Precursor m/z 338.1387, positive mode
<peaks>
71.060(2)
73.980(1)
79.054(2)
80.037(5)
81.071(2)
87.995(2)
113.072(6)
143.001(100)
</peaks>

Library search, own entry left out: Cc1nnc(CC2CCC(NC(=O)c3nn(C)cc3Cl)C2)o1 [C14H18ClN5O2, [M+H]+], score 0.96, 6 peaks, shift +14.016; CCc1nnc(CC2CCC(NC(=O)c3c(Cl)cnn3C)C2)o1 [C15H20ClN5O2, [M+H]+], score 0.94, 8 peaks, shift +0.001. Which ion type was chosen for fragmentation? [M+H]+. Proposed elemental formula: C15H20ClN5O2. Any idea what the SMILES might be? CCc1nnc(CC2CCC(NC(=O)c3nn(C)cc3Cl)C2)o1. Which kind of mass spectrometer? Bruker timsTOF Pro 2. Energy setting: 60 eV. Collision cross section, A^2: 178.4.
